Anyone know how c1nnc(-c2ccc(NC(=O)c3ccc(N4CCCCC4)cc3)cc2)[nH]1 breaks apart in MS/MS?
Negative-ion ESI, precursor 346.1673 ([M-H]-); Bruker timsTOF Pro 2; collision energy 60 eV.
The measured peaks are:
strong (>30%): 158.0601 159.0674 185.0468
medium (5-30%): 129.0464 130.0541 142.0415 143.0250 304.1463
